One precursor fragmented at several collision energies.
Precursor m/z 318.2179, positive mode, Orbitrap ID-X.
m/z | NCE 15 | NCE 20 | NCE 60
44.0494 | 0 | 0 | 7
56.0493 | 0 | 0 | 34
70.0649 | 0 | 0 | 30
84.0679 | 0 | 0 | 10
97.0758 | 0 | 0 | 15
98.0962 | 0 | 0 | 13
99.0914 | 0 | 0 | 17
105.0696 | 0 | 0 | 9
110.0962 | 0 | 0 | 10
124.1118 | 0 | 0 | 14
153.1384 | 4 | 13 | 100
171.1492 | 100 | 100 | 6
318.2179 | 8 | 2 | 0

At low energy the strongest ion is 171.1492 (C9H19N2O+), but at high energy 153.1384 (C9H17N2+) outgrows it.
1. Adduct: [M+H]+
2. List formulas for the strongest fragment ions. 171.1492 C9H19N2O+; 153.1384 C9H17N2+; 124.1118 C8H14N+; 99.0914 C5H11N2+; 98.0962 C6H12N+; 97.0758 C5H9N2+; 70.0649 C4H8N+; 56.0493 C3H6N+
3. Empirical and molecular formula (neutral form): C18H27N3O2
4. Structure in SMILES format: O=C(NCCc1ccccc1)N1CCN(CC(O)C2CC2)CC1
